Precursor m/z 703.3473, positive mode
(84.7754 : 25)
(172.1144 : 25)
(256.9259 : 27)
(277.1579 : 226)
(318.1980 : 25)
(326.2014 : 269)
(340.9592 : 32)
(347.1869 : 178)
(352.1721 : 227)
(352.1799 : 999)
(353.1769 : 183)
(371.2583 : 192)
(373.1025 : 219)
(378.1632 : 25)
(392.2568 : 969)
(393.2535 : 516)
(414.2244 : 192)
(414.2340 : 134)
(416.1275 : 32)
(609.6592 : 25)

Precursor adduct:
[2M+H]+
What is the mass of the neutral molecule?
351.1695
Chemical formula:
C19H21N5O2
Top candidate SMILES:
CN1C(=O)CC(CNC(=O)c2cc3ccccn3c2)C1c1cnn(C)c1
Which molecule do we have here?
N-{[(2R,3S)-1-methyl-2-(1-methyl-1H-pyrazol-4-yl)-5-oxopyrrolidin-3-yl]methyl}indolizine-2-carboxamide
Which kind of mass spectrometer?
Bruker timsTOF Pro 2
Collision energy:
20 eV
CCS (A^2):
262.3
